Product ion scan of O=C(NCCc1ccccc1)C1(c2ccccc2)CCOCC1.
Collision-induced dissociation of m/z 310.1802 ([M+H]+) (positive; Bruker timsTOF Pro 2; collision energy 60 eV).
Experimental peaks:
strong (>30%): 91.055 103.055 105.071
medium (5-30%): 77.039 79.055 115.055 116.062 117.070 128.063 129.070 131.086
weak (<5%): 127.054
